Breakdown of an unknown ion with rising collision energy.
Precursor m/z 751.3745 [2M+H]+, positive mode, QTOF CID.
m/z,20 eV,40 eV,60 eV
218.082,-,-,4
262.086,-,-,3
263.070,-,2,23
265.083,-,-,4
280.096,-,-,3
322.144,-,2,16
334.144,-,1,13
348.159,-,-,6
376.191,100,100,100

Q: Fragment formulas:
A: 376.191 C24H26NO3+, 334.144 C21H20NO3+, 322.144 C20H20NO3+, 263.070 C17H11O3+
Q: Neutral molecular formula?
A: C24H25NO3
Q: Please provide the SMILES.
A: c1ccccc1-c1oc2c(C(=O)N(C(C)C)C3CCC3)cccc2c(=O)c1C
